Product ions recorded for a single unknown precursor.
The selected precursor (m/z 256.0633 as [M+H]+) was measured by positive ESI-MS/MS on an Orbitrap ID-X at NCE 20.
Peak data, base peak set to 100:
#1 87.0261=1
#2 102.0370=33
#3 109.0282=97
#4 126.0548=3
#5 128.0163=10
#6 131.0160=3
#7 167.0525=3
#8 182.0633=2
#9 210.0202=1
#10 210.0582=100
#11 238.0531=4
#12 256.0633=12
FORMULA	C11H13NO4S
SMILES	Cc1ccoc1C(=O)NC1(C(=O)O)CCSC1
